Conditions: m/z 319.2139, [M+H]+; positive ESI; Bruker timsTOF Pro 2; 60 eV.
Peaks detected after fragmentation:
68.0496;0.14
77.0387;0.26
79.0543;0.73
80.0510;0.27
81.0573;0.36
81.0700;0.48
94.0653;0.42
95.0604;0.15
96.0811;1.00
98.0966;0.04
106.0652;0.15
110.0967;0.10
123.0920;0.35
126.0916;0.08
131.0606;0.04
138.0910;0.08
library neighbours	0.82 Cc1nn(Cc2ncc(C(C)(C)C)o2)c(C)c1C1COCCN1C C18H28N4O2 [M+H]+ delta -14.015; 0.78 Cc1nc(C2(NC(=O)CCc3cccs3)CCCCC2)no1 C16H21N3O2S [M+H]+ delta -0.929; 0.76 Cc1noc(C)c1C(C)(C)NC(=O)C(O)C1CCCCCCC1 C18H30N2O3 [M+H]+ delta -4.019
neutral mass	318.2056
candidate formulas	C10H26N10S (+1.1 ppm), C15H31N2O3P (-1.9 ppm), C17H26N4O2 (+3.3 ppm), C17H34OS2 (+4.8 ppm), C14H30N4O2S (-7.3 ppm); 14 CHNOPSFCl formulas within 10 ppm
formula	C17H26N4O2
groups	secondary amine
smiles	Cc1nc(C2(NCc3ncc(C(C)(C)C)o3)CCCCC2)no1
